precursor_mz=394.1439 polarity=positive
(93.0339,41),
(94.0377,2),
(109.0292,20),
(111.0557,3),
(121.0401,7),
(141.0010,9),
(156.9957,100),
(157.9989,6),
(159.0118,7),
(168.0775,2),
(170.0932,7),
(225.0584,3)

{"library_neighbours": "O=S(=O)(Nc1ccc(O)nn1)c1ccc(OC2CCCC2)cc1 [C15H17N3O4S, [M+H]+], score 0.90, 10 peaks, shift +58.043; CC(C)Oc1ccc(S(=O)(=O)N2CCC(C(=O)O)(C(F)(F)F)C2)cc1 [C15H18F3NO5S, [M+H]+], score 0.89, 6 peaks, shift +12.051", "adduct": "[M+H]+", "formula": "C18H23N3O5S", "precursor_ion": "C18H24N3O5S+", "fragments": "156.9957 C6H5O3S+; 141.0010 C6H5O2S+; 93.0339 C6H5O+", "smiles": "Cc1nnc(C2CN(S(=O)(=O)c3ccc(OC4CCCC4)cc3)CCO2)o1", "instrument": "Bruker timsTOF Pro 2", "collision_energy": "40 eV", "ccs": "194.2"}
